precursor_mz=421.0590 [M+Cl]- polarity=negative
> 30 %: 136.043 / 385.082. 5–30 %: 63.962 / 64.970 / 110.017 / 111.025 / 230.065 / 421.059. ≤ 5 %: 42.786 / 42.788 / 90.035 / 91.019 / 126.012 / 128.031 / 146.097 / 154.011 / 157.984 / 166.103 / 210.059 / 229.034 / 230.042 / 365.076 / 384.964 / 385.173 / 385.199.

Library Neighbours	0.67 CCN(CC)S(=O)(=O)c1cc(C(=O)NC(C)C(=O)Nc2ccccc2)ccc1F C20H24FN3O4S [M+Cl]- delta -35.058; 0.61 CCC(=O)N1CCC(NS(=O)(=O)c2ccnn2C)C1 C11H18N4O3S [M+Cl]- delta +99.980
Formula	C17H17F3N2O3S
Groups	amide, sulfonamide, benzene ring, aryl fluoride
Smiles	CCC(C)NS(=O)(=O)c1ccc(F)c(C(=O)Nc2ccc(F)c(F)c2)c1
Instrument	Orbitrap ID-X, MSn scans merged into one pseudo-MS2
Collision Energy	merged NCE 15/20/40/60
